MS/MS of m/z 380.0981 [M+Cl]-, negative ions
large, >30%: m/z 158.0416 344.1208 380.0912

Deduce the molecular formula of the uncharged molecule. C18H17F2N3O2
Which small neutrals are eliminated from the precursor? ClH (hydrogen chloride) to 344.1208
Give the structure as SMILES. CCn1cc(NC(=O)Nc2ccc(OC(F)F)cc2)c2ccccc21
MS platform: Orbitrap ID-X
CE: 20% (normalized)
